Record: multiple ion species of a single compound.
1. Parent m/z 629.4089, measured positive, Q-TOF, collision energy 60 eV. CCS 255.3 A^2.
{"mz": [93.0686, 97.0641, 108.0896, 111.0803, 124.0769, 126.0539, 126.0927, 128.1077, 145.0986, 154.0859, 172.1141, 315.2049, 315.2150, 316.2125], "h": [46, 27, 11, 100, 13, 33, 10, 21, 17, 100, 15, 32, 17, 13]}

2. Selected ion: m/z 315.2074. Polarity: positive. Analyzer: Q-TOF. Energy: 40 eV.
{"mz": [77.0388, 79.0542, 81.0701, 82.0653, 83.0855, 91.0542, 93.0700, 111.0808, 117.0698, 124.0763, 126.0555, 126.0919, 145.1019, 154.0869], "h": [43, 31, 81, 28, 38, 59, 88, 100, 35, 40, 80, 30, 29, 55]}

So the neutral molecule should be 314.2008 from 629.4089 as [2M+H]+, 314.2001 from 315.2074 as [M+H]+.
Which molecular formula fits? C19H26N2O2
Which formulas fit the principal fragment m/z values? from the [M+H]+ precursor, 126.0555 C6H8NO2+; 111.0808 C7H11O+; 93.0700 C7H9+; 91.0542 C7H7+; 81.0701 C6H9+
In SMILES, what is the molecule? C(NC(=O)N1CCC2(CCOC2)C1)C1(c2ccccc2C)CC1
